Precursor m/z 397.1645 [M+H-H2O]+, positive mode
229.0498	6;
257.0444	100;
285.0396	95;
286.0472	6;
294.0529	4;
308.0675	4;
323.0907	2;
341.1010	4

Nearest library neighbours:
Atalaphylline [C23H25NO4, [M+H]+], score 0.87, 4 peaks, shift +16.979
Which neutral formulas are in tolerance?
C23H26O7 (-0.2 ppm), C19H23ClN8O (-1.3 ppm), C16H26N6O5S (-1.8 ppm), C23H30Cl2F2 (-3.6 ppm); 71 CHNOPSFCl formulas within 5 ppm
Suggest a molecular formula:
C23H26O7
Class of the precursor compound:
Benzopyrans
NP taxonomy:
Shikimates and Phenylpropanoids; Xanthones; Plant xanthones
Deduced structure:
C(CC(C)(C)O)c1c(O)c(O)cc2oc3cc(O)c(CC=C(C)C)c(O)c3c(=O)c12
Substance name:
Garcinone C
Instrument:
Orbitrap ID-X
Which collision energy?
NCE 60
